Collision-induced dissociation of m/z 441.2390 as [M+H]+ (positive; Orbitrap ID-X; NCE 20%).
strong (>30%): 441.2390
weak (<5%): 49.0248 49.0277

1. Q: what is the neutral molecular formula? C26H28N6O
